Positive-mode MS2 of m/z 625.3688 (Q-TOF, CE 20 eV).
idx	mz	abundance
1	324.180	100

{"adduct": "[2M+Na]+", "neutral_mass": "301.1903", "formula": "C16H23N5O", "precursor_ion": "C32H46N10NaO2+", "rdbe": "8"}
